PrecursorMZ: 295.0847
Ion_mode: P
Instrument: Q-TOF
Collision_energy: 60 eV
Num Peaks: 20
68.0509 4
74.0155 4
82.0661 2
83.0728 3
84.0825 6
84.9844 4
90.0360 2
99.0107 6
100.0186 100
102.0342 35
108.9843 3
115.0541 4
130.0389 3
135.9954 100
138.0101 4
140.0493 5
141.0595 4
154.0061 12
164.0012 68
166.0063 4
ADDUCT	[M+H]+
NEUTRAL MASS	294.0771
CANDIDATE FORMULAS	C14H15ClN2O3 (+1.0 ppm), C13H15N2O4P (+1.6 ppm), C9H18ClF3N2OS (-2.1 ppm), C8H16F2O9 (+4.0 ppm); 50 CHNOPSFCl formulas within 10 ppm
FORMULA	C14H15ClN2O3
FRAGMENTS	154.0061 C7H5ClNO+, 135.9954 C7H3ClN+, 102.0342 C7H4N+, 100.0186 C7H2N+, 84.0825 C5H10N+
RDBE	8
SMILES	N#Cc1ccc(OCC(=O)NCC2CCCO2)cc1Cl
NAME	2-(3-chloro-4-cyanophenoxy)-N-[(oxolan-2-yl)methyl]acetamide
